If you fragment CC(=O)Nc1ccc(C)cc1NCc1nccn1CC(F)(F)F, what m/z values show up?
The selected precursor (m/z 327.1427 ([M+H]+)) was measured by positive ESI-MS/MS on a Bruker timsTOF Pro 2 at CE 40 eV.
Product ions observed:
MZ | Int. %
163.048 | 100
135.092 | 29
159.092 | 13
151.048 | 12
108.081 | 5
122.084 | 3
177.103 | 2
Ion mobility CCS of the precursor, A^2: 167.7
